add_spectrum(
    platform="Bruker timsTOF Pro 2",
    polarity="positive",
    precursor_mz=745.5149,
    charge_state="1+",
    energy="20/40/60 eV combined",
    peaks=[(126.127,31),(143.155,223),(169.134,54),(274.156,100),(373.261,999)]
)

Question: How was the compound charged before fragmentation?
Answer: [2M+H]+
Question: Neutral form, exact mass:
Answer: 372.2525
Question: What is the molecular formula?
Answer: C21H32N4O2
Question: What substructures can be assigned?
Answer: amide; tertiary amine; urea; benzene ring; piperidine; pyrrolidine
Question: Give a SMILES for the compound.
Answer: CC1CCN(CCNC(=O)NCc2cccc(C(=O)N3CCCC3)c2)CC1
